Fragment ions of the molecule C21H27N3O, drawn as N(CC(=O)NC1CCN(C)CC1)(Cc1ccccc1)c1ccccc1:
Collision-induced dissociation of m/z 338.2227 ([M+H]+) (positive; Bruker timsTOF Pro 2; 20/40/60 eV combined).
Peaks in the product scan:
338.223 (100, C21H28N3O+), 91.054 (86, C7H7+), 196.113 (61, C14H14N+), 98.097 (20, C6H12N+), 141.103 (18, C7H13N2O+), 118.065 (9, C8H8N+), 96.081 (8, C6H10N+), 115.123 (7, C6H15N2+), 106.065 (4, C7H8N+), 70.065 (2, C4H8N+), 179.085 (2, C14H11+), 65.039 (2, C5H5+)
Collision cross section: 181.9
